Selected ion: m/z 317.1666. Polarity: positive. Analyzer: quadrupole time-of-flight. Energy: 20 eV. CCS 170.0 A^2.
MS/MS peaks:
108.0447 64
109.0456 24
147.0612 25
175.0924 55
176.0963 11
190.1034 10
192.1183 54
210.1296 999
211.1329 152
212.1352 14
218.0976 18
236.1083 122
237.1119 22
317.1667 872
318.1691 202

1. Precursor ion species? [M+H]+
2. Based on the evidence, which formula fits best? C18H21FN2O2
3. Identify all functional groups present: amide, alcohol, benzene ring, pyrrolidine, aryl fluoride
4. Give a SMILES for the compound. Cc1cc[nH]c1C(=O)N1CCC(CO)(Cc2ccc(F)cc2)C1
